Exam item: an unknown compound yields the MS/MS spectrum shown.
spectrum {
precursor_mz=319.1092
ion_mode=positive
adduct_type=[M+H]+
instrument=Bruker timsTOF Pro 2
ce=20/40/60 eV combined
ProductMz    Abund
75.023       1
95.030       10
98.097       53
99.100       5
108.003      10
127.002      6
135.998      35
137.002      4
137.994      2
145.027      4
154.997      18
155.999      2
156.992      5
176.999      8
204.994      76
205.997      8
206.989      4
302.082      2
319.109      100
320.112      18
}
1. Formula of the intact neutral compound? C14H17F3N2OS
2. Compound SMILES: O=C(NCC1CCNCC1)c1ccccc1SC(F)(F)F
